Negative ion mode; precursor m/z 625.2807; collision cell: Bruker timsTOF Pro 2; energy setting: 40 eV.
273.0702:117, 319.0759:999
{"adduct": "[2M-H]-", "neutral_mass": "313.1426", "formula": "C17H19N3O3"}
